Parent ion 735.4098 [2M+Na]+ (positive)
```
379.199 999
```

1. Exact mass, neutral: 356.2100
2. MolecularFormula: C21H28N2O3
3. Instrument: Bruker timsTOF Pro 2
4. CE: stepped 20/40/60 eV
5. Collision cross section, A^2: 261.2
